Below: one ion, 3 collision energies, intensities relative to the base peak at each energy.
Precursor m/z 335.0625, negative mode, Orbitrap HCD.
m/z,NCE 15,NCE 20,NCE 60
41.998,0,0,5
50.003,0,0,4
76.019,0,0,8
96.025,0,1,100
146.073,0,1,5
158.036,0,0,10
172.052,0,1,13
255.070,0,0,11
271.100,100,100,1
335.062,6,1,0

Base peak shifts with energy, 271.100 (C14H12FN4O-) first, then 96.025 (C5H3FN-) at the top of the ramp.
Adduct	[M-H]-
Fragments	271.100 C14H12FN4O-; 255.070 C13H8FN4O-; 96.025 C5H3FN-
Formula	C14H13FN4O3S
Smiles	CN1c2ccc(NC(=O)c3cncc(F)c3)cc2N(C)S1(=O)=O
